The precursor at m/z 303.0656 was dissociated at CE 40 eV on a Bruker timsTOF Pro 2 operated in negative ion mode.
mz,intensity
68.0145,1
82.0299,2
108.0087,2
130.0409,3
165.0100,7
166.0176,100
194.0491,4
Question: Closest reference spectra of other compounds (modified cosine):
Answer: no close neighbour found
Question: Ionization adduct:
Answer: [M-H]-
Question: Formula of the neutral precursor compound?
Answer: C14H13ClN4O2
Question: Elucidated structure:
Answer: C(C(=O)Nc1nc2cc(Cl)ccc2n1CC)c1ccon1
Question: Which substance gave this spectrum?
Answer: N-(5-chloro-1-ethyl-1H-1,3-benzodiazol-2-yl)-2-(1,2-oxazol-3-yl)acetamide
